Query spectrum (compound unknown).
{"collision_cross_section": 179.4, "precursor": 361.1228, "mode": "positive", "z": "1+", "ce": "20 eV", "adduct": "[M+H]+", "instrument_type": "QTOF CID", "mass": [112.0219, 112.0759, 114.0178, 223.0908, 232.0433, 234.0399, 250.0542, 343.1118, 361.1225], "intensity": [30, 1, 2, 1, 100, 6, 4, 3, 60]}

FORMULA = C18H20N2O4S
SMILES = Cc1nc(COc2cccc(C(=O)N3CCCC(C(=O)O)C3)c2)cs1
NAME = 1-{3-[(2-methyl-1,3-thiazol-4-yl)methoxy]benzoyl}piperidine-3-carboxylic acid
